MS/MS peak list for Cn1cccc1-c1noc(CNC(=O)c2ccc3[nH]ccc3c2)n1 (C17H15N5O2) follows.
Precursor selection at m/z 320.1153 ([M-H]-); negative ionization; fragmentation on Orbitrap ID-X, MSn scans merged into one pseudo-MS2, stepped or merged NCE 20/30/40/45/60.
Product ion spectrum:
- Strong (> 30 %): 116.0506 [C8H6N-],120.0567 [C6H6N3-],141.0458 [C9H5N2-],155.0614 [C10H7N2-],159.0565 [C9H7N2O-],171.0562 [C10H7N2O-],177.0779 [C8H9N4O-],320.1151 [C17H14N5O2-]
- Medium (5–30 %): 41.9983 [CNO-],105.0332 [C5H3N3-],105.0458,115.0428 [C8H5N-],143.0612 [C9H7N2-],169.0408,170.0485
- Weak (≤ 5 %): 114.0350 [C8H4N-],122.0724 [C6H8N3-],133.0513,140.0381 [C9H4N2-],214.0616
